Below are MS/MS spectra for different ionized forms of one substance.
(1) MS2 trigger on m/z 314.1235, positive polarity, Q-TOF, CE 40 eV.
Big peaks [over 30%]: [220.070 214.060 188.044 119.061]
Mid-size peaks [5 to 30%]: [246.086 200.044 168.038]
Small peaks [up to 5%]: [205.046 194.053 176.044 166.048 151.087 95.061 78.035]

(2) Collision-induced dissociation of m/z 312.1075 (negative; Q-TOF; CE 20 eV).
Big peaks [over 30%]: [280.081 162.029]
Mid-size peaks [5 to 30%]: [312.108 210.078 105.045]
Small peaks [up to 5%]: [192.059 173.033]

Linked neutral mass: 313.1162 from 314.1235 as [M+H]+, 313.1148 from 312.1075 as [M-H]-
Which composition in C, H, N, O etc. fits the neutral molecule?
C13H14F3N5O
Which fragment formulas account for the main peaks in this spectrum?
from the [M+H]+ precursor, 246.086 C10H11F3N3O+, 220.070 C8H9F3N3O+, 214.060 C9H7F3N3+, 200.044 C8H5F3N3+, 188.044 C7H5F3N3+
Identify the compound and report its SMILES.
COC1CC(c2ncc[nH]2)N(c2ccc(C(F)(F)F)nn2)C1
